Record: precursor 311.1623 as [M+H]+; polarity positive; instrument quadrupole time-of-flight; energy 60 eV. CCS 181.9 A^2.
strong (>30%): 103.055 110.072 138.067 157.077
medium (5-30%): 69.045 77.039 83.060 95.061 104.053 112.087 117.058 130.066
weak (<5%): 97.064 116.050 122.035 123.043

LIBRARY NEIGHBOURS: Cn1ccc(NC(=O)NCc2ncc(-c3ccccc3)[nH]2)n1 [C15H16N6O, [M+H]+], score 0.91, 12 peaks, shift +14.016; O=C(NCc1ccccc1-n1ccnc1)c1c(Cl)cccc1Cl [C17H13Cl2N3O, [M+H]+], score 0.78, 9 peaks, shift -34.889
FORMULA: C16H18N6O
FRAGMENTS: 157.077 C10H9N2+, 138.067 C6H8N3O+, 112.087 C5H10N3+, 110.072 C5H8N3+, 69.045 C3H5N2+
GROUPS: urea, benzene ring, imidazole, pyrazole
SMILES: Cc1cc(NC(=O)NCc2ncc(-c3ccccc3)[nH]2)nn1C
